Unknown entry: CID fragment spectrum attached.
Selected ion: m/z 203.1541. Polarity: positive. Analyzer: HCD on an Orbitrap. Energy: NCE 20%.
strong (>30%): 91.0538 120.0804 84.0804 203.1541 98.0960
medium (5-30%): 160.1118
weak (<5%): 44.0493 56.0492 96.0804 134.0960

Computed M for [M+H]+: 203.1541 - 1.0073 = 202.1468
No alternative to C13H18N2 lies within 5 ppm; its error is -0.9 ppm and RDBE is 6.
Major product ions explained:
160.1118 C11H14N+, loss of C2H5N
120.0804 C8H10N+, loss of C5H9N
98.0960 C6H12N+, loss of C7H7N
91.0538 C7H7+, loss of C6H12N2; benzyl/tropylium
84.0804 C5H10N+, loss of C8H9N
44.0493 C2H6N+, loss of C11H13N
Solution: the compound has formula C13H18N2 and SMILES C1CCC2(CN(Cc3ccccc3)C2)N1.
